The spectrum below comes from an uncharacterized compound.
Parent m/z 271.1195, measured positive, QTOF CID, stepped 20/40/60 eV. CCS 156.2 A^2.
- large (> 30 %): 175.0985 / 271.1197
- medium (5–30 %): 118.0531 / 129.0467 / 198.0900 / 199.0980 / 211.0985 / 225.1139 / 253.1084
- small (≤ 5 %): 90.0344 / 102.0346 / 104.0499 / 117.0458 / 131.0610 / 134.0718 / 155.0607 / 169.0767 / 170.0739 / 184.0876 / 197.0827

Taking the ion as [M+H]+, the neutral mass is 271.1195 - 1.0073 = 270.1122 Da.
Candidates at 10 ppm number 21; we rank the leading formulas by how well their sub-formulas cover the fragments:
C14H14N4O2 +2.0 ppm, 100%
C11H15FN4O3 -2.2 ppm, 86%
C12H19N2O3P -4.1 ppm, 85%
The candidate C14H14N4O2 wins on explained fragment intensity; error +2.0 ppm, RDBE 10.
Annotated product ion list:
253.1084 C14H13N4O+, loss of water (H2O)
225.1139 C13H13N4+, loss of formic acid (or H2O + CO) (CH2O2)
211.0985 C12H11N4+, loss of acetic acid (C2H4O2)
199.0980 C11H11N4+, loss of C3H4O2
197.0827 C11H9N4+, loss of C3H6O2 (methyl acetate or propionic acid)
Fragments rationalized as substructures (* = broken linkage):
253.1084 *C(=O)CCCc1nc2ccccc2c2nc(C)nn12
225.1139 *CCCc1nc2ccccc2c2nc(C)nn12
211.0985 *CCc1nc2ccccc2c2nc(C)nn12
199.0980 *Cc1nc2ccccc2c2nc(C)nn12
Structure: Cc1nc2c3ccccc3nc(CCCC(=O)O)n2n1 (C14H14N4O2).
